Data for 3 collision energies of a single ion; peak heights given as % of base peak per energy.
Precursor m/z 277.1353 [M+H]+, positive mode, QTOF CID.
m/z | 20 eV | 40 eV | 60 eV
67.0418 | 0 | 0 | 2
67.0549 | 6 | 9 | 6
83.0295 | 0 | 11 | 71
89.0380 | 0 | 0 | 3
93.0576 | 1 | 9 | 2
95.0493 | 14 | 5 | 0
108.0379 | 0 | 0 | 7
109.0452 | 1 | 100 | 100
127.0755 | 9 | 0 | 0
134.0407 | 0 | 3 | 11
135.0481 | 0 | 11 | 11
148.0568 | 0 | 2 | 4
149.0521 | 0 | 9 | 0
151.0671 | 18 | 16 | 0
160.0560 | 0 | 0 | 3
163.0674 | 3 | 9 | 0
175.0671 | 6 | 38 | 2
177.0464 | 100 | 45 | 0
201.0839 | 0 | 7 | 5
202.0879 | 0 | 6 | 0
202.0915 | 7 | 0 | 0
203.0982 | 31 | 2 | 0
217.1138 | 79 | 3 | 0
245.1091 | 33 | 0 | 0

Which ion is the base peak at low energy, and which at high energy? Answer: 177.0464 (C9H6FN2O+) and 109.0452 (C7H6F+), respectively.
Q: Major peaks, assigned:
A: 245.1091 C14H14FN2O+, 217.1138 C13H14FN2+, 203.0982 C12H12FN2+, 177.0464 C9H6FN2O+, 175.0671 C10H8FN2+, 151.0671 C8H8FN2+, 109.0452 C7H6F+
Q: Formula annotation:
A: C15H17FN2O2
Q: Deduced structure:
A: COCC1(Cc2nc(-c3cc(C)cc(F)c3)no2)CC1
